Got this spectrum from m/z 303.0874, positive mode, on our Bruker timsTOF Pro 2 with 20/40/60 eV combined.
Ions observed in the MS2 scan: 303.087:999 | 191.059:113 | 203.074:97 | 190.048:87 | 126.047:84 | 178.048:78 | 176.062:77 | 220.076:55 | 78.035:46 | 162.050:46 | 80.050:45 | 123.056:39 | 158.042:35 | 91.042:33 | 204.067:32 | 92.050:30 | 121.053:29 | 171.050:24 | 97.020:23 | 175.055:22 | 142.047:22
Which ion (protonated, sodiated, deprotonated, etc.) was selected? [M+H]+
What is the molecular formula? C12H10F4N4O
Any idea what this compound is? 5-fluoro-N-{[2-(2,2,2-trifluoroethoxy)pyridin-4-yl]methyl}pyrimidin-2-amine
SMILES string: Fc1cnc(NCc2ccnc(OCC(F)(F)F)c2)nc1
